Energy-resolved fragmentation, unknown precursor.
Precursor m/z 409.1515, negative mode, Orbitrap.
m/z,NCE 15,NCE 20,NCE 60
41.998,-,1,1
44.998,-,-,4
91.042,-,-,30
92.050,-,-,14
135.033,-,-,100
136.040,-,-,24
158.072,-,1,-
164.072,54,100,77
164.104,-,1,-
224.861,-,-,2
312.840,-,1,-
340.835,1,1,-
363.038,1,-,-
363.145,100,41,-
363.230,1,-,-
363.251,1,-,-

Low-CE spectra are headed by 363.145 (C20H19N4O3-); high-CE spectra are headed by 135.033 (C7H5NO2-).
{"adduct": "[M+HCOO]-", "formula": "C20H20N4O3", "smiles": "CCOC(=O)c1ccc(NC(=O)NCc2ccc(-n3cccn3)cc2)cc1"}
